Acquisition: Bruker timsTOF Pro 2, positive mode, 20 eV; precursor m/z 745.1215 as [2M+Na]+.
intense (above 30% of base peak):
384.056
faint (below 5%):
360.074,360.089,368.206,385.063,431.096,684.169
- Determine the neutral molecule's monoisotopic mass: 361.0667
- What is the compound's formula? C15H15N5O2S2
- Annotated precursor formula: C30H30N10NaO4S4+
